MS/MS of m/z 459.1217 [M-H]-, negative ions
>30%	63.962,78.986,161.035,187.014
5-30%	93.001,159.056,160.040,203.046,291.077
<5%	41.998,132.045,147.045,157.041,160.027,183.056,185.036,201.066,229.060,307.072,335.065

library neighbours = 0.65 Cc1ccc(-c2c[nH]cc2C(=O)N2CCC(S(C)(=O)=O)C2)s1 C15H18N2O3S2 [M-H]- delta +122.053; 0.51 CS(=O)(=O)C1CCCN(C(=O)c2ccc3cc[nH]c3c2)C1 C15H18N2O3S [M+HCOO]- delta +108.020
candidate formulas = C12H22F2N8O7S (-2.3 ppm), C22H24N2O7S (-3.1 ppm), C13H27ClF2N2O11 (+4.0 ppm); 174 CHNOPSFCl formulas within 5 ppm
formula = C22H24N2O7S
precursor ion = C22H23N2O7S-
fragments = 161.035 C8H5N2O2-, 78.986 CH3O2S-, 63.962 O2S-
diagnostic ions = 41.998 = cyanate
class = Isoindoles and derivatives / Isoindolines
smiles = CCOc1cc(C(CS(C)(=O)=O)N2C(=O)c3cccc(NC(C)=O)c3C2=O)ccc1OC
name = Apremilast
instrument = Orbitrap ID-X
collision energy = 60% (normalized)
